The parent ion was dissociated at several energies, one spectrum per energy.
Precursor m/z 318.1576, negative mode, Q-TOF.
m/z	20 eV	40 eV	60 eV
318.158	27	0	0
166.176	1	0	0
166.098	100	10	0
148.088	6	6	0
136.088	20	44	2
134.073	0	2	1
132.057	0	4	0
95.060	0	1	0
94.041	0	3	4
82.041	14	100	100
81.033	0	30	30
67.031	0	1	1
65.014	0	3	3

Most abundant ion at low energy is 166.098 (C8H12N3O-); at high energy it is 82.041 (C3H4N3-).
Q: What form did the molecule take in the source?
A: [M-H]-
Q: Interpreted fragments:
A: 166.098 C8H12N3O-; 136.088 C7H10N3-; 82.041 C3H4N3-; 81.033 C5H5O-
Q: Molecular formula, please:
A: C15H21N5O3
Q: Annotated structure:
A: Cc1noc(C)c1CNC(=O)Nc1ccnn1CC1CCOC1
